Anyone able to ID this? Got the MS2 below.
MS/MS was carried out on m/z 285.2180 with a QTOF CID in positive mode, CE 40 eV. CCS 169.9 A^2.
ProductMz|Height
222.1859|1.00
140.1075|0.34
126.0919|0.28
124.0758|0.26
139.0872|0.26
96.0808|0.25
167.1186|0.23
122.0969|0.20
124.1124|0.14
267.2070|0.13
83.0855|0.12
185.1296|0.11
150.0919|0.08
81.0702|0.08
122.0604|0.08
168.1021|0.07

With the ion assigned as [M+H]+, the free molecule has mass 285.2180 - 1.0073 = 284.2107.
Filtering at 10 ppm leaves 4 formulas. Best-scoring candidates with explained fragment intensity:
C15H28N2O3 +2.6 ppm, 96%
C13H25FN6 -6.2 ppm, 22%
C15H28F4 -7.0 ppm, 0%
C8H25FN8O2 +8.0 ppm, 14%
Annotation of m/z 167.1186 as C9H15N2O+ requires C15H28N2O3; C13H25FN6 cannot supply it.
Best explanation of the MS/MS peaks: C15H28N2O3 (+2.6 ppm, RDBE 3).
Taking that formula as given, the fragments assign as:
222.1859 C14H24NO+, loss of CH5NO2
167.1186 C9H15N2O+, loss of C6H14O2
140.1075 C8H14NO+, loss of C7H15NO2
139.0872 C7H11N2O+, loss of C8H18O2
126.0919 C7H12NO+, loss of C8H17NO2
124.1124 C8H14N+, loss of C7H15NO3
124.0758 C7H10NO+, loss of C8H19NO2
122.0969 C8H12N+, loss of C7H17NO3
96.0808 C6H10N+, loss of C9H19NO3
This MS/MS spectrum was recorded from NC(=O)CC1(O)CCCN(CCOCC2CCCC2)C1, which has the formula C15H28N2O3.
Note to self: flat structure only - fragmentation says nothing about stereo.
